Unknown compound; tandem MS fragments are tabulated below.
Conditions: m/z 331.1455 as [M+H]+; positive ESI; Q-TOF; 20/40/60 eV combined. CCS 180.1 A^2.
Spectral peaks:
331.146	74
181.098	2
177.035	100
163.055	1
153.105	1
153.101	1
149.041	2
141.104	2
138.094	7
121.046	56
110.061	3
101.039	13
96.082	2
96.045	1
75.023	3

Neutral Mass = 330.1380
Precursor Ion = C18H20FN2O3+
Fragments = 177.035 C10H6FO2+; 121.046 C8H6F+
Formula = C18H19FN2O3
Rdbe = 10
Groups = amide; lactam; benzene ring; piperidine; furan; aryl fluoride
Smiles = Cc1ccc(F)c2oc(C(=O)N3CCCC4C(=O)N(C)CC43)cc12
